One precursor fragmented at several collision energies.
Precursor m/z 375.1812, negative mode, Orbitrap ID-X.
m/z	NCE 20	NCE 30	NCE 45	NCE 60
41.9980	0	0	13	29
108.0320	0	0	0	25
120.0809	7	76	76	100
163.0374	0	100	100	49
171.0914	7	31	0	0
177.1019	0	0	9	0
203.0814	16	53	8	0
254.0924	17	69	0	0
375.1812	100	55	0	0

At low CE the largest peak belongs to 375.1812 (C22H23N4O2-); by high CE, 120.0809 (C8H10N-) is largest.
Question: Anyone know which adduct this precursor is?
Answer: [M-H]-
Question: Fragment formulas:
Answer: 254.0924 C14H12N3O2-, 203.0814 C11H11N2O2-, 171.0914 C11H11N2-, 163.0374 C7H5N3O2-, 120.0809 C8H10N-, 108.0320 C5H4N2O-, 41.9980 CNO-
Question: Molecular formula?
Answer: C22H24N4O2
Question: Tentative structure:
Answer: Cc1cccc(C)c1NC(=O)CNC(=O)c1cnn(Cc2ccccc2)c1C
